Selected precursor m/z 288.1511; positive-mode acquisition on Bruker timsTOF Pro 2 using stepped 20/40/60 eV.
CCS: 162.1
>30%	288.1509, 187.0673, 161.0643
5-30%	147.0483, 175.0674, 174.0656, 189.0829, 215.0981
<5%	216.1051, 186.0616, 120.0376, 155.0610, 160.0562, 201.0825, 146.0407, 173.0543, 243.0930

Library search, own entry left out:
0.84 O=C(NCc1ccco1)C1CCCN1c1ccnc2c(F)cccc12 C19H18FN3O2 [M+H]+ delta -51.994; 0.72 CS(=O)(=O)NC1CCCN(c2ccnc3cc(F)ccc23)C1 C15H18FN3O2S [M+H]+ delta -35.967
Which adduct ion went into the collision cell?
[M+H]+
Which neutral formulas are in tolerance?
C18H22ClN (-0.9 ppm), C16H18FN3O (+1.5 ppm), C15H23ClFNO (-4.9 ppm), C9H15F2N9 (+6.9 ppm), C11H24F2NO3P (-8.2 ppm); 17 CHNOPSFCl formulas within 10 ppm
Composition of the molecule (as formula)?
C16H18FN3O
Assigned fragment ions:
216.1051 C13H13FN2+, 215.0981 C13H12FN2+, 189.0829 C11H10FN2+, 187.0673 C11H8FN2+, 175.0674 C10H8FN2+, 147.0483 C9H6FN+
Any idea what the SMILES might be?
CN(C)C(=O)C1CCCN1c1ccnc2cc(F)ccc12
